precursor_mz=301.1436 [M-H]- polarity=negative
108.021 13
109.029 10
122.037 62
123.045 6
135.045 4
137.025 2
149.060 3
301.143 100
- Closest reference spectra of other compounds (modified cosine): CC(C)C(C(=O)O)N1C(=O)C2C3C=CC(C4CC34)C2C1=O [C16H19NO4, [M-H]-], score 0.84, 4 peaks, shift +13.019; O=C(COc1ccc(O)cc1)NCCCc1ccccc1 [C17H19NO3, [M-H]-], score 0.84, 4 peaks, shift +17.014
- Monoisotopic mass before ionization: 302.1518
- Possible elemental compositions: C13H23ClN4O2 (-0.3 ppm), C13H22F4O3 (+1.2 ppm), C18H22O4 (-3.1 ppm), C9H24FN4O4P (-3.5 ppm); 12 CHNOPSFCl formulas within 5 ppm
- Best-fit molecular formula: C18H22O4
- What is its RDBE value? 8
- Putative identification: Masoprocol
- Identify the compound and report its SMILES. CC(Cc1ccc(O)c(O)c1)C(C)Cc1ccc(O)c(O)c1
- Main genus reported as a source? Larrea
- MS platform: Orbitrap ID-X
- CE: stepped or merged NCE 20/60
